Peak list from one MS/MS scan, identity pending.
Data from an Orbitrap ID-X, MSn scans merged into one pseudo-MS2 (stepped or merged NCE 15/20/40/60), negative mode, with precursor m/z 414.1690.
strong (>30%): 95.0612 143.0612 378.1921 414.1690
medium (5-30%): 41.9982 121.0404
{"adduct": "[M+Cl]-", "neutral_mass": "379.2008", "diagnostic_ions": "41.9982 = cyanate", "formula": "C21H25N5O2", "rdbe": "12", "smiles": "Cc1cc(CC(=O)NC2CC(Cn3ccnc3-c3ccccc3)CC2O)n[nH]1"}
